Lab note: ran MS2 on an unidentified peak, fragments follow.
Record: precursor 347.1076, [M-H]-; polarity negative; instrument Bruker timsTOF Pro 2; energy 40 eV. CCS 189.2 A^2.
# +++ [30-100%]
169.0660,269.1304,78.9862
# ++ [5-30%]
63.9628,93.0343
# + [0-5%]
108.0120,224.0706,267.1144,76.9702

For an [M-H]- ion, the uncharged species has mass 347.1076 + 1.0073 = 348.1149 Da.
Mass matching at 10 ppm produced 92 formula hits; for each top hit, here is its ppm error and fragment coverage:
C9H22ClFN6O3S +0.6 ppm, 94%
C10H26ClN4O3PS -0.9 ppm, 95%
C17H20N2O4S +1.4 ppm, 100%
C9H24N4O6S2 +3.3 ppm, 95%
best_formula=C17H20N2O4S ppm_error=+1.4 rdbe=9
Annotated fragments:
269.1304 C16H17N2O2-, loss of CH2O2S
169.0660 C12H9O-, loss of C5H10N2O3S
108.0120 C2H6NO2S-, loss of C15H13NO2
93.0343 C6H5O-, loss of C11H14N2O3S
78.9862 CH3O2S-, loss of C16H16N2O2
63.9628 O2S-, loss of C17H19N2O2
Substructures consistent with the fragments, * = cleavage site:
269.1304 *N(C)CC(=O)NCc1ccc(Oc2ccccc2)cc1
169.0660 *c1ccc(Oc2ccccc2)cc1
108.0120 *N(C)S(C)(=O)=O
93.0343 *Oc1ccccc1
The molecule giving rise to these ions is CN(CC(=O)NCc1ccc(Oc2ccccc2)cc1)S(C)(=O)=O (C17H20N2O4S).
